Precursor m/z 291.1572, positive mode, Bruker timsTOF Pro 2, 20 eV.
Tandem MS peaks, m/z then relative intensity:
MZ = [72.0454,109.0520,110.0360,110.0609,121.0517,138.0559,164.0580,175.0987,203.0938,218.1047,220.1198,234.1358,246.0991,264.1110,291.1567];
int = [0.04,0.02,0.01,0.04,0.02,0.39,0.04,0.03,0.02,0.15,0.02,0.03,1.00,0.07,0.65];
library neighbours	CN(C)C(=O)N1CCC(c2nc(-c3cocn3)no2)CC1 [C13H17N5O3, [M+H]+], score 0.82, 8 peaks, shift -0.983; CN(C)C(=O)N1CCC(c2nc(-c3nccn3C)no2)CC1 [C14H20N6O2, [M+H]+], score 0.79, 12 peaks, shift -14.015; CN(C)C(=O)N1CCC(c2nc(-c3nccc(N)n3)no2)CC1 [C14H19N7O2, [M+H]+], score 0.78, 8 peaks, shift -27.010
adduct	[M+H]+
neutral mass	290.1491
candidate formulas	C13H18N6O2 (+2.8 ppm), C10H22ClF3N4 (+4.9 ppm), C7H20F2N6O4 (-5.1 ppm); 21 CHNOPSFCl formulas within 10 ppm
formula	C13H18N6O2
neutral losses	C2H7N (dimethylamine or ethylamine) to 246.0991
smiles	CN(C)C(=O)N1CCC(c2nc(-c3ncc[nH]3)no2)CC1
name	4-[3-(1H-imidazol-2-yl)-1,2,4-oxadiazol-5-yl]-N,N-dimethylpiperidine-1-carboxamide
